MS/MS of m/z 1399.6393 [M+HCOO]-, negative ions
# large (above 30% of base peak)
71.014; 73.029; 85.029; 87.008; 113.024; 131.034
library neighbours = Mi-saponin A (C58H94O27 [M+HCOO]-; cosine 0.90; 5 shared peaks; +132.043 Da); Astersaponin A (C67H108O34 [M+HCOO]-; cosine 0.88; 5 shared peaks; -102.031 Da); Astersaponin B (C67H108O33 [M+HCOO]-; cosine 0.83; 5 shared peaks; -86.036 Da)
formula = C63H102O31
rdbe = 13
class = Lipids and lipid-like molecules > Prenol lipids > Terpene glycosides
np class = Terpenoids > Triterpenoids > Oleanane triterpenoids
name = Mi-saponin B
smiles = CC1OC(OC2C(O)COC(OC3C(C)OC(OC4C(OC(=O)C56CCC(C)(C)CC5C5=CCC7C8(C)CC(O)C(OC9OC(CO)C(O)C(O)C9O)C(C)(CO)C8C(O)CC7(C)C5(C)CC6)OCC(O)C4O)C(O)C3OC3OCC(O)(CO)C3O)C2O)C(O)C(O)C1O
main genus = Madhuca
instrument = Orbitrap ID-X
collision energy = stepped or merged NCE 15/20/60
